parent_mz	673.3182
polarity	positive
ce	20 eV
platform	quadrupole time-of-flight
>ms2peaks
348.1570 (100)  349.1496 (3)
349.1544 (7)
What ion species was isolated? [2M+Na]+
Formula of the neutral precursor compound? C16H19N7O
Precursor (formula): C32H38N14NaO2+
